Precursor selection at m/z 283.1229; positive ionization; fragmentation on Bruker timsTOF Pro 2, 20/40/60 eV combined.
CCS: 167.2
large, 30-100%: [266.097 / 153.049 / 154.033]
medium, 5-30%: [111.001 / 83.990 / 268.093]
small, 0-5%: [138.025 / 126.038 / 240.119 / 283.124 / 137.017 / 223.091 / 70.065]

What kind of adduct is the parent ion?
[M+H]+
Which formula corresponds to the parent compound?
C12H18N4O2S
Groups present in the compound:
amide, urea, pyrrolidine, thiazole
Can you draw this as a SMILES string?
C1C(NC(=O)c2csc(C(C)C)n2)CCN1C(N)=O
